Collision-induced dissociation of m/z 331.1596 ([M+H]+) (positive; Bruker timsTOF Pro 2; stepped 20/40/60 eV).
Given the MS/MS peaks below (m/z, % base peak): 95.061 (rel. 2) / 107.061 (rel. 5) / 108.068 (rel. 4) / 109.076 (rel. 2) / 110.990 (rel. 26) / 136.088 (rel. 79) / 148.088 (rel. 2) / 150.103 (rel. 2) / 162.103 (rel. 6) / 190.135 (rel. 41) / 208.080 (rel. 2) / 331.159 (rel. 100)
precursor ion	C17H23N4OS+
formula	C17H22N4OS
smiles	Cc1cc(N2CCC(N(C)C(=O)c3cccs3)CC2)nc(C)n1
